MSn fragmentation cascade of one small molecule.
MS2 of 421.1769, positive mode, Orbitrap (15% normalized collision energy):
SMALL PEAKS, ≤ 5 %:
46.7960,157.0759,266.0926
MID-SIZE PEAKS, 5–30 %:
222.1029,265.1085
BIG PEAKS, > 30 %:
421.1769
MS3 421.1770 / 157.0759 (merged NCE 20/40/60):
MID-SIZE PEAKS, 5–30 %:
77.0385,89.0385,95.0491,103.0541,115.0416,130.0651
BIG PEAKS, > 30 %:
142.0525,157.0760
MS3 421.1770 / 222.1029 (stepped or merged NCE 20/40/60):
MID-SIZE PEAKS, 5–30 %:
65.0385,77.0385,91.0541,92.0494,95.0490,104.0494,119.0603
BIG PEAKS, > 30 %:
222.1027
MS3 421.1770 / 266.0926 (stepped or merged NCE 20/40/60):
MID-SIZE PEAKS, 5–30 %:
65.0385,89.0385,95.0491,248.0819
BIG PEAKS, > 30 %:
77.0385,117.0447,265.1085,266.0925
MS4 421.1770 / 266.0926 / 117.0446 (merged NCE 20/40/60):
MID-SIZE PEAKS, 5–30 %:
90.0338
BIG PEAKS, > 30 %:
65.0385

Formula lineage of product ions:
C25H21N6O+, minus C15H12N4O gives C10H9N2+
C25H21N6O+, minus C11H9N3O gives C14H12N3+
C25H21N6O+, minus C12H11 gives C13H10N6O+
{"adduct": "[M+H]+", "formula": "C25H20N6O", "smiles": "Cn1cc(C=NNC(=O)c2nc(-c3ccccc3)n(-c3ccccc3)n2)c2ccccc21"}
